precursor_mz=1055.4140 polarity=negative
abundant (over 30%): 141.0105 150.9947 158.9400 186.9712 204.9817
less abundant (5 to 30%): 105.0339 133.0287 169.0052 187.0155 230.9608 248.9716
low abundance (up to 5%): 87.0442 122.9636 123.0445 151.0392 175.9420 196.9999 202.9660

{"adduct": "[M-H]-", "neutral_mass": "1056.4252", "formula": "C52H74Cl2O18", "np_class": "Polyketides > Macrolides > Ansa macrolides", "smiles": "CCc1c(Cl)c(O)c(Cl)c(O)c1C(=O)OC1C(C)OC(OCC2=CC=CCC(O)C(C)=CC(CC)C(OC3OC(C)(C)C(OC(=O)C(C)C)C(O)C3O)C(C)=CC(C)=CCC(C(C)O)OC2=O)C(OC)C1O", "name": "Fidaxomicin", "main_family": "Micromonosporaceae", "instrument": "Orbitrap ID-X", "collision_energy": "NCE 60"}
